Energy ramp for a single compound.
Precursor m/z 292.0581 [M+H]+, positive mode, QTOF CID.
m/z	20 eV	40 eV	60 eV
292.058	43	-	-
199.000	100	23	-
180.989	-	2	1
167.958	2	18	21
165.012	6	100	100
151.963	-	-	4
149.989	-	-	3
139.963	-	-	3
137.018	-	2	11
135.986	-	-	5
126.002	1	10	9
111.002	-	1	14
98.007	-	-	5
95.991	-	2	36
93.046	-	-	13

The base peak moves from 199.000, C7H7N2OS2+, at the lowest energy to 165.012, C7H5N2OS+, at the highest.
Question: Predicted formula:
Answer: C13H13N3OS2
Question: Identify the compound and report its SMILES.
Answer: Cn1c(SC2CCC(C#N)C2)nc2ccsc2c1=O
